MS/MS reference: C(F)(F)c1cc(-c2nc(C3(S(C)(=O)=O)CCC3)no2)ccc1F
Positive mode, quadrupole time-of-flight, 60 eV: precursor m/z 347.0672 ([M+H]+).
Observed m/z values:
173.023	32
145.026	100 "C7H4F3+"
125.020	5 "C7H3F2+"
95.029	3 "C6H4F+"
